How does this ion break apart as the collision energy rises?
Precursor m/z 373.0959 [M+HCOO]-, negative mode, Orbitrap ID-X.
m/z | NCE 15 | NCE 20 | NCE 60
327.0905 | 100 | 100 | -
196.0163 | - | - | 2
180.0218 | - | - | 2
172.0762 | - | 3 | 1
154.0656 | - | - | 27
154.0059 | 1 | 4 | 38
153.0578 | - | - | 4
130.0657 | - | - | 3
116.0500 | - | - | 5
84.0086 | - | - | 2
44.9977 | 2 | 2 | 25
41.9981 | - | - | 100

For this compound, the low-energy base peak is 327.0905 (C18H16ClN2O2-) and the high-energy base peak is 41.9981 (CNO-).
1. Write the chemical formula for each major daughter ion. 327.0905 C18H16ClN2O2-; 154.0656 C11H8N-; 154.0059 C7H5ClNO-; 41.9981 CNO-
2. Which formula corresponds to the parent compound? C18H17ClN2O2
3. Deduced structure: c1cc(C(=O)NC(CO)Cc2c[nH]c3ccccc23)ccc1Cl
